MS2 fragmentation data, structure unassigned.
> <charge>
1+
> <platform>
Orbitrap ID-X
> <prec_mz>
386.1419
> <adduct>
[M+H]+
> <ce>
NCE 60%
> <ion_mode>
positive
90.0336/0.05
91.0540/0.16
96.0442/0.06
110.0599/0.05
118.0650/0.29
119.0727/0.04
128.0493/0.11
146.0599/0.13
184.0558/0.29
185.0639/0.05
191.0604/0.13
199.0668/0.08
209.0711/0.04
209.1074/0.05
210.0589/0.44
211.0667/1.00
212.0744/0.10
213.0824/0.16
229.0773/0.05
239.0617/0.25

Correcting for [M+H]+, the parent compound comes out at 386.1419 - 1.0073 = 385.1346 Da.
Formula: C22H16FN5O, +1.9 ppm, RDBE 17 (one of 54 candidates at 5 ppm).
Reading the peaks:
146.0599 C9H8NO+, loss of C13H9FN4
128.0493 C9H6N+, loss of C13H11FN4O
118.0650 C8H8N+, loss of C14H9FN4O
91.0540 C7H7+, loss of C15H10FN5O; benzyl/tropylium
90.0336 C6H4N+, loss of C16H13FN4O
All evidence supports C22H16FN5O with the connectivity O=C(c1nnn(-c2ccccc2F)c1-c1ccccn1)N1CCc2ccccc21.
